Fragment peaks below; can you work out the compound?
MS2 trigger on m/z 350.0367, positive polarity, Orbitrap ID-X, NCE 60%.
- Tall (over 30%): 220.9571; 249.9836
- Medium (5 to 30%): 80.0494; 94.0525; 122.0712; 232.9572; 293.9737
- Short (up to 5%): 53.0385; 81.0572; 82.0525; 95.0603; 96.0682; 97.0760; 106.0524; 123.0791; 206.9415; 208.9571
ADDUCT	[M+H]+
FORMULA	C11H16IN3O2
SMILES	CC(C)(C)OC(=O)N1CCc2nc(I)[nH]c2C1
